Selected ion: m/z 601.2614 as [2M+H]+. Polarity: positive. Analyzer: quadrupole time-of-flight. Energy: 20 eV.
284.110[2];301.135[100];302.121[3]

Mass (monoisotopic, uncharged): 300.1274
Which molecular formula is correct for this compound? C17H17FN2O2
Precursor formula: C34H35F2N4O4+
What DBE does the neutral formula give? 10
